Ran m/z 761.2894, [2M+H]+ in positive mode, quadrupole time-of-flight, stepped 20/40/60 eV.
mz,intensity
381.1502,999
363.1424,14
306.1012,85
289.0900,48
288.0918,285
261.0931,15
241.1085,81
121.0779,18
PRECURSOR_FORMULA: C38H41N12O2S2+. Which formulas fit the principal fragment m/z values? 381.1502 C19H21N6OS+; 288.0918 C13H14N5OS+; 241.1085 C13H13N4O+. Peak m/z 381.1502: C19H21N6OS+. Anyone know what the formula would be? C19H20N6OS. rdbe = 13. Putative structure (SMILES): O=C(Nc1ccccc1)c1ccc(N2CCN(Cc3cscn3)CC2)nn1.
